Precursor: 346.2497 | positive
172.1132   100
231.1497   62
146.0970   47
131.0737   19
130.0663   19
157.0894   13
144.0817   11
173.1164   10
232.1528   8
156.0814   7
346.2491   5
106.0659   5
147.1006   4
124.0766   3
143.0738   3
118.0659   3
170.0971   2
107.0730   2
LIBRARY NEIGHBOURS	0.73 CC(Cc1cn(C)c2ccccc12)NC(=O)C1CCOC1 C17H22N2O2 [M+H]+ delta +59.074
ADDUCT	[M+H]+
FORMULA	C20H31N3O2
SMILES	CC(=O)N1CCC(Nc2ccccc2CN2CC(C)OC(C)C2)CC1
INSTRUMENT	Bruker timsTOF Pro 2
COLLISION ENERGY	stepped 20/40/60 eV
CCS	180.1
